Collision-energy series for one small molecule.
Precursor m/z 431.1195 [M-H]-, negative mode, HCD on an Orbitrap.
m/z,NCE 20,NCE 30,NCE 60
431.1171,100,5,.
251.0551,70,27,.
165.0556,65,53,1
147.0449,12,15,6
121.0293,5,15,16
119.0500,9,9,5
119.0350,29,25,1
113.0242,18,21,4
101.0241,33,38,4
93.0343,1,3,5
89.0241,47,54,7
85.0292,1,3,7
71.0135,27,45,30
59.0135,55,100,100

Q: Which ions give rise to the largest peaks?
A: 251.0551 C12H11O6-, 165.0556 C9H9O3-, 147.0449 C9H7O2-, 121.0293 C7H5O2-, 119.0350 C4H7O4-, 113.0242 C5H5O3-, 101.0241 C4H5O3-, 89.0241 C3H5O3-
Q: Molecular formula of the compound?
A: C18H24O12
Q: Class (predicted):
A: Prenol lipids / Terpene glycosides
Q: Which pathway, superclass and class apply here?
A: Terpenoids > Monoterpenoids > Iridoids monoterpenoids
Q: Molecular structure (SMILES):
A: CC(=O)OCC1=CC(O)C2C(C(=O)O)=COC(OC3OC(CO)C(O)C(O)C3O)C12
Q: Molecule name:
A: Asperulosidic acid
